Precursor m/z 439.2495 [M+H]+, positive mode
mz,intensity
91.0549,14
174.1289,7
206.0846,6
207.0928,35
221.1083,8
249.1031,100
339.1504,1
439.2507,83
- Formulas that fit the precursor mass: C28H30N4O (+0.6 ppm), C20H40ClN2O4P (+1.8 ppm), C24H36ClFN2O2 (-6.2 ppm); 96 CHNOPSFCl formulas within 10 ppm
- Write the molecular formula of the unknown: C28H30N4O
- Total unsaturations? 16
- Resolved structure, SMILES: O=C(CCc1nc2ccccc2n1-c1ccccc1)NC1CCN(Cc2ccccc2)CC1
- Instrument: Bruker timsTOF Pro 2
- Which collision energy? stepped 20/40/60 eV
- CCS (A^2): 218.8
